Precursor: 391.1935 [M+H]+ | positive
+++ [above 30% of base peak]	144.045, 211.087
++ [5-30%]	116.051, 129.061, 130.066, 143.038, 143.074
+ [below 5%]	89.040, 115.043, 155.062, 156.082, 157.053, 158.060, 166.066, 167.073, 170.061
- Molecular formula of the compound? C23H23FN4O
- What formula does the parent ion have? C23H24FN4O+
- Which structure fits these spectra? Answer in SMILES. N#CCCCn1cc(C(=O)N2CCN(c3ccc(F)cc3)CC2)c2ccccc21
- MS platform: Bruker timsTOF Pro 2
- Collision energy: 60 eV
- CCS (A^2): 197.1
